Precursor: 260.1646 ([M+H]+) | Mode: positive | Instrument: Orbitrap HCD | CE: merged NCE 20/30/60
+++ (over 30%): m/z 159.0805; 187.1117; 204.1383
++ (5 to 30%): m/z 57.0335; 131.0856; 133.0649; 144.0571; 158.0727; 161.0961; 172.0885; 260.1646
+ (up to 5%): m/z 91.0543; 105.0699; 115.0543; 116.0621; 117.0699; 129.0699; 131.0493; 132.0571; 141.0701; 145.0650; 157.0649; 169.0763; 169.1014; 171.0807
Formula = C16H21NO2
Smiles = C1Cc2ccc3c(c2C1CCNC(=O)CC)CCO3
Name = Ramelteon
